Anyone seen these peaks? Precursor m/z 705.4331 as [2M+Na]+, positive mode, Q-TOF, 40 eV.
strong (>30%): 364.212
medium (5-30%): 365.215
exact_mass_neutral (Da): 341.2216. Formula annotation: C19H27N5O.
